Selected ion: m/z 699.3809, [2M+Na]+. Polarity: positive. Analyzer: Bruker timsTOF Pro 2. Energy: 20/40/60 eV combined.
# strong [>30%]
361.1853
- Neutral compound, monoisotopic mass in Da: 338.1954
- Formula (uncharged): C16H26N4O4
- What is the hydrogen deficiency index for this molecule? 6
